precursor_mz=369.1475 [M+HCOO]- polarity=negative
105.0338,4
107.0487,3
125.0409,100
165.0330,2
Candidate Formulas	C16H21FN2O4 (+2.4 ppm), C9H24N8OS2 (-6.6 ppm), C14H21ClN6O (+8.5 ppm), C11H19F3N6O2 (-8.8 ppm); 42 CHNOPSFCl formulas within 10 ppm
Formula	C16H21FN2O4
Fragments	125.0409 C7H6FO-, 107.0487 C7H7O-, 105.0338 C7H5O-
Smiles	Cc1ccc(F)c(OCC(=O)N2CCCC(O)(CC(N)=O)C2)c1
Instrument	Bruker timsTOF Pro 2
Collision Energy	60 eV
Ccs	182.3
